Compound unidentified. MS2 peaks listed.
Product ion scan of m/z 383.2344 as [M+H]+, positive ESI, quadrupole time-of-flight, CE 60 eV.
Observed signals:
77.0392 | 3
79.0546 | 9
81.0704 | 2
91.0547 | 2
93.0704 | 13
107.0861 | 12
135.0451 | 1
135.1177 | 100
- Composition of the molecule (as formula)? C23H30N2O3
- Functional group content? carboxylic acid; amide; tertiary amine; benzene ring; piperazine
- SMILES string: C12(C(=O)N3CCN(Cc4ccc(C(=O)O)cc4)CC3)CC3CC(CC(C3)C1)C2
